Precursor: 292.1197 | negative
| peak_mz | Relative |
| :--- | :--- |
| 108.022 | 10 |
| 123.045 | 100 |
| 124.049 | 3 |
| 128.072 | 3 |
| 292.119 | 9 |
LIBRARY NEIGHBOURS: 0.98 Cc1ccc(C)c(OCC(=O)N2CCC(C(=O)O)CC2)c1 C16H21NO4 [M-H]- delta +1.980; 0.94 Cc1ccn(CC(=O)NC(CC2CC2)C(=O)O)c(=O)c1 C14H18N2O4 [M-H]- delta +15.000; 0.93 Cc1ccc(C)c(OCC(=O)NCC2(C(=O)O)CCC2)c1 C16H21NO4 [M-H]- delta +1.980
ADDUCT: [M-H]-
NEUTRAL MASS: 293.1263
FORMULA: C15H19NO5
RDBE: 7
SMILES: COc1cccc(OCC(=O)N2CCCC2(C)C(=O)O)c1
INSTRUMENT: Bruker timsTOF Pro 2
COLLISION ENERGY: 20 eV
CCS: 166.5
